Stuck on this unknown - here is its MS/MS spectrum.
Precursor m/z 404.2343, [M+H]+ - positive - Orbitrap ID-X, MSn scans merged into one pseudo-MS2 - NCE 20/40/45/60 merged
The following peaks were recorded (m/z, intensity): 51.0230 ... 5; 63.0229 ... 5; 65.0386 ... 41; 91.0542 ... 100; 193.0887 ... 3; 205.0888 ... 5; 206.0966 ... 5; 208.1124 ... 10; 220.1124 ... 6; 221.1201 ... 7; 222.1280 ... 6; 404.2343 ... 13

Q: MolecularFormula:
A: C25H29N3O2
Q: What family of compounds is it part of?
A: Organoheterocyclic compounds > Quinolines and derivatives > Indoloquinolines
Q: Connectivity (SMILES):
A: CN1CC(CNC(=O)OCc2ccccc2)CC2c3cccc4c3c(cn4C)CC21
Q: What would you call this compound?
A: metergoline
